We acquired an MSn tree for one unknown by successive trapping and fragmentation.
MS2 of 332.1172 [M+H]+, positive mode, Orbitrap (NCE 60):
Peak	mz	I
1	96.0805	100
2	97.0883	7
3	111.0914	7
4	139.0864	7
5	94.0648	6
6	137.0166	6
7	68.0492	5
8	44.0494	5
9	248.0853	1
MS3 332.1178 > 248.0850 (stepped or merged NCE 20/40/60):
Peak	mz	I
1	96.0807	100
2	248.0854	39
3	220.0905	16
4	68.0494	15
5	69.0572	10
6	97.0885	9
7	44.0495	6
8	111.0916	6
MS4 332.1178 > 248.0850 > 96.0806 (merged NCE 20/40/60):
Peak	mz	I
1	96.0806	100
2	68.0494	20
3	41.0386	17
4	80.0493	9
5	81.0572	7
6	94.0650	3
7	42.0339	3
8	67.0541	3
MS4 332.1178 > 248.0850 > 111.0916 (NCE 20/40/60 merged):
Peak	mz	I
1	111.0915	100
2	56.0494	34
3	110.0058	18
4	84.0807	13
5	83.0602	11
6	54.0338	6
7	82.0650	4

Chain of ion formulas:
C15H18N5O2S+ -(C3H4N2O)-> C12H14N3OS+ -(C6H4N2OS)-> C6H10N+
C15H18N5O2S+ -(C3H4N2O)-> C12H14N3OS+ -(C6H3NOS)-> C6H11N2+
Formula: C15H17N5O2S
Smiles: Cc1noc(C2CCCCN2Cc2nc(-c3cccs3)no2)n1
Name: 2-(3-METHYL-1,2,4-OXADIAZOL-5-YL)-1-{[3-(THIOPHEN-2-YL)-1,2,4-OXADIAZOL-5-YL]METHYL}PIPERIDINE
